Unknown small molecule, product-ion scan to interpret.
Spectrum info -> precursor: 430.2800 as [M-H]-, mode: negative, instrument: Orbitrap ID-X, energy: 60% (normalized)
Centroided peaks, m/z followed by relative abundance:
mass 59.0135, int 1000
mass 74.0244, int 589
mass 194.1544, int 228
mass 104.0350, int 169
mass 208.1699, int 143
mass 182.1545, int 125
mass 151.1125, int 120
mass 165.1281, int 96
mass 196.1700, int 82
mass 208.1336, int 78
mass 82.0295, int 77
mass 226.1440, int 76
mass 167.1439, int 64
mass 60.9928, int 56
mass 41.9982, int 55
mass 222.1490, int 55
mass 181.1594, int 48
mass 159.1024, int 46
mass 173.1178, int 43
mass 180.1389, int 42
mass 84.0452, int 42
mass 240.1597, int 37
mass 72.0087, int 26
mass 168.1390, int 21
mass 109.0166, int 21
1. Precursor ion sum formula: C22H40NO7-
2. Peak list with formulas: 208.1699 C13H22NO-, 194.1544 C12H20NO-, 182.1545 C11H20NO-, 165.1281 C11H17O-, 151.1125 C10H15O-, 104.0350 C3H6NO3-, 74.0244 C2H4NO2-, 59.0135 C2H3O2-
3. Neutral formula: C22H41NO7
4. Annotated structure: CCC(C)CCC(O)CC(=O)OC(CCCCC(C)C)CC(=O)NC(CO)C(=O)O
